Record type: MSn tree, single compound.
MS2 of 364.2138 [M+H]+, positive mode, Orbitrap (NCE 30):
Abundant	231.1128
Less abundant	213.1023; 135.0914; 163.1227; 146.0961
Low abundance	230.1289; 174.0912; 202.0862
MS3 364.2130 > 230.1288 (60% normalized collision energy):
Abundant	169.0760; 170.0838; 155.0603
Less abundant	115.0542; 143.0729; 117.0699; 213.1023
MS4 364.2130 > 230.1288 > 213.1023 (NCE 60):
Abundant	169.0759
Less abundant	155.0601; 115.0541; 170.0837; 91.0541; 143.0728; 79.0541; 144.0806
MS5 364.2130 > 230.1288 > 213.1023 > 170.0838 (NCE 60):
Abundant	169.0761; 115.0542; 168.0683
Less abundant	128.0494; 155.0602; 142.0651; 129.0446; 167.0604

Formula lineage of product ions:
C21H26N5O+ -(C8H10N2)-> C13H16N3O+ -(H3N)-> C13H13N2O+ -(C2H3O)-> C11H10N2+
FORMULA	C21H25N5O
SMILES	Cc1cc(C)cc(-n2nc(C(=O)N3CCCCC3c3cn[nH]c3)cc2C)c1
